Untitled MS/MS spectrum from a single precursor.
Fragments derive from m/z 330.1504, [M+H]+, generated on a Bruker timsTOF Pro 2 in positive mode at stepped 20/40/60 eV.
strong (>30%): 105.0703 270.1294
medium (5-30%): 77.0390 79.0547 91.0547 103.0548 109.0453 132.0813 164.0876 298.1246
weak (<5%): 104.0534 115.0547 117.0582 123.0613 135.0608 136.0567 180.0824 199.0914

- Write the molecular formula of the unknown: C19H20FNO3
- SMILES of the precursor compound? c1(F)cccc(C2CN(C(=O)C(OC)c3ccccc3)CCO2)c1
